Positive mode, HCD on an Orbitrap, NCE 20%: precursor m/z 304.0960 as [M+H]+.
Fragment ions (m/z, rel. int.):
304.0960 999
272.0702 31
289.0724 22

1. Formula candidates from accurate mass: C14H14ClN5O (+0.1 ppm), C6H16Cl2FN9 (-0.8 ppm), C14H22ClNS2 (+1.7 ppm), C10H15FN5O3P (-3.1 ppm); 25 CHNOPSFCl formulas within 5 ppm
2. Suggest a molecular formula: C14H14ClN5O
3. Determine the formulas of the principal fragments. 272.0702 C13H11ClN5+
4. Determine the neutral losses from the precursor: CH4O (methanol) to 272.0702
5. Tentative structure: CCn1cnc2c(Nc3cc(Cl)ccc3OC)ncnc21
